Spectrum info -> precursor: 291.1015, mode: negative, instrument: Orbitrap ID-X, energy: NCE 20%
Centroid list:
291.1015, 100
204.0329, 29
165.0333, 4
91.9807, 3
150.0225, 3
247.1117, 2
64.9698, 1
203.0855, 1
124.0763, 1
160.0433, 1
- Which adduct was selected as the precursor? [M-H]-
- Proposed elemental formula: C11H20N2O5S
- What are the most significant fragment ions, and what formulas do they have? 204.0329 C7H10NO4S-, 165.0333 C4H9N2O3S-
- Substructures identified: carboxylic acid; sulfonamide; morpholine; pyrrolidine
- Structure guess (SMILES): C1CC(CCC(=O)O)CN1S(=O)(=O)N1CCOCC1
